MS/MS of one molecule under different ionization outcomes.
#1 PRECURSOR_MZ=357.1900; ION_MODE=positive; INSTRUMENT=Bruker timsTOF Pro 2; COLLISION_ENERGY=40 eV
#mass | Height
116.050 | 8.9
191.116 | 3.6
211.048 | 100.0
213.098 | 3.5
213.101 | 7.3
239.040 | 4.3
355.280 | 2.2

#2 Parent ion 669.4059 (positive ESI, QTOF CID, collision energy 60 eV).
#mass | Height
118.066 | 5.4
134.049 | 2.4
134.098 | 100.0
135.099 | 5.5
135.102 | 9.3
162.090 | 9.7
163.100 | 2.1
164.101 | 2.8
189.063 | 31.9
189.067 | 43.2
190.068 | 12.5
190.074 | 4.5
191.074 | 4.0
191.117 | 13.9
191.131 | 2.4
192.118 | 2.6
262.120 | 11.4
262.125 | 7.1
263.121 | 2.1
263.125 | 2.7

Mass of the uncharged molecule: 334.2008 from 357.1900 as [M+Na]+; 334.1993 from 669.4059 as [2M+H]+.
- What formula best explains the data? C17H26N4O3
- Which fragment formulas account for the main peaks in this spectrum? from the [2M+H]+ precursor, 262.120 C13H16N3O3+, 189.067 C10H9N2O2+, 134.098 C9H12N+, 118.066 C8H8N+
- Exam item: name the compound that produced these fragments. N,N-dimethyl-2-[(2-{[(2-methylpropyl)carbamoyl]amino}-2-oxoethyl)amino]-2-phenylacetamide
- Which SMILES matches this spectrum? c1cccc(C(NCC(=O)NC(=O)NCC(C)C)C(=O)N(C)C)c1
